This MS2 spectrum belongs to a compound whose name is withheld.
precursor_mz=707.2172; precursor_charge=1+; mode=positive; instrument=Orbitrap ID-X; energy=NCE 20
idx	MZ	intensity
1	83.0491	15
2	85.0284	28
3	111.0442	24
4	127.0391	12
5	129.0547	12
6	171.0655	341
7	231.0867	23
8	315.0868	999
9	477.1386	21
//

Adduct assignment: [M+H]+
Precursor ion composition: C33H39O17+
Neutral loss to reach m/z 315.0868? C16H24O11
What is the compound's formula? C33H38O17
Class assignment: Flavonoids / Flavonoid glycosides
Substructure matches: ester; phenol; alcohol; methoxy; glycoside; benzene ring
What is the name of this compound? Isolinariinn C
Proposed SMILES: COc1ccc(-c2cc(=O)c3c(O)c(OC)c(OC4OC(COC5OC(C)C(O)C(OC(C)=O)C5OC(C)=O)C(O)C(O)C4O)cc3o2)cc1
